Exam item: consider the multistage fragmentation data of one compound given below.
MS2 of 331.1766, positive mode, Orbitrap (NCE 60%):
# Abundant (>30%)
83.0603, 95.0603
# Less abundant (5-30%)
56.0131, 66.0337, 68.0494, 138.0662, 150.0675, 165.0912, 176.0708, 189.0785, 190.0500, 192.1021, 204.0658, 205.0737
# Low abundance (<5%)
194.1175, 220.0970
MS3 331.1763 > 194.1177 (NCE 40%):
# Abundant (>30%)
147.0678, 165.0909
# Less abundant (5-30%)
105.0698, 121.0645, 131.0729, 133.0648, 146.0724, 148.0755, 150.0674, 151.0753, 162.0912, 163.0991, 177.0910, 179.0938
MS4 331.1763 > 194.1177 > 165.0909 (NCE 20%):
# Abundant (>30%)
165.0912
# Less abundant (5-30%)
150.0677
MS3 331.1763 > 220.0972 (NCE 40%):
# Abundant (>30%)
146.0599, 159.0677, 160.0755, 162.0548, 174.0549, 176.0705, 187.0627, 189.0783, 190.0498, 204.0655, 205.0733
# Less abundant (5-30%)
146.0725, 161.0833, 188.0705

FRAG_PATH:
C17H23N4O3+ -(C6H7N3O)-> C11H16NO2+ -(CH3N)-> C10H13O2+
C17H23N4O3+ -(C5H9N3)-> C12H14NO3+
Question: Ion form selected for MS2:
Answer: [M+H]+
Question: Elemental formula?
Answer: C17H22N4O3
Question: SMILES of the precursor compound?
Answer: COc1cc2c(cc1OC)CN(C(=O)NCc1cn[nH]c1C)CC2
